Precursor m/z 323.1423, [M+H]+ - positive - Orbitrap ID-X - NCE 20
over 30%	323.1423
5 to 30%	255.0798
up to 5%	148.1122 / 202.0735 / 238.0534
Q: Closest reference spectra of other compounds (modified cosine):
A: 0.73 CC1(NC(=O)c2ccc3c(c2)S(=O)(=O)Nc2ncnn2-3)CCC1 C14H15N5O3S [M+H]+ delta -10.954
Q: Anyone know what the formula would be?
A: C16H22N2O3S
Q: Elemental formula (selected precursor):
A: C16H23N2O3S+
Q: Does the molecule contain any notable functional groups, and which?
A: amide; aniline nitrogen; sulfonamide; benzene ring
Q: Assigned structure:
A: O=C(NC1CCCC1)c1ccc(N2CCCCS2(=O)=O)cc1
Q: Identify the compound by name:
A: N-cyclopentyl-4-(1,1-dioxido-1,2-thiazinan-2-yl)benzamide
